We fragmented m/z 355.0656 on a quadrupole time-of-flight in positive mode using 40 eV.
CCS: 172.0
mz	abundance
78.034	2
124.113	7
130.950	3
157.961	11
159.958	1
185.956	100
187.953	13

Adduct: [M+H]+
Formula: C15H19BrN2O3
Groups: carboxylic acid; amide; pyrrolidine; aryl bromide
Smiles: Cn1cc(Br)cc1C(=O)N1C(C(=O)O)CC2CCCCC21
